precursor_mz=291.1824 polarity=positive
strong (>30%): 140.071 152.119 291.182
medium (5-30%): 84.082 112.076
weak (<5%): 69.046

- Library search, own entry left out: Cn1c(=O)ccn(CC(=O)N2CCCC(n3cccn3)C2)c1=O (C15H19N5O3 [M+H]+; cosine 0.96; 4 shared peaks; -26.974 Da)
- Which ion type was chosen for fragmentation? [M+H]+
- Monoisotopic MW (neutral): 290.1743
- Formula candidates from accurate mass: C8H22N10S (+0.6 ppm), C15H22N4O2 (+2.9 ppm), C12H26N4O2S (-8.7 ppm); 12 CHNOPSFCl formulas within 10 ppm
- Which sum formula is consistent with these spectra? C15H22N4O2
- Propose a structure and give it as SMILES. O=C1CCCCN1CC(=O)N1CCCCC1c1ncc[nH]1
- Instrument: Bruker timsTOF Pro 2
- Which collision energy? 20 eV
- Collision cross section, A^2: 165.8
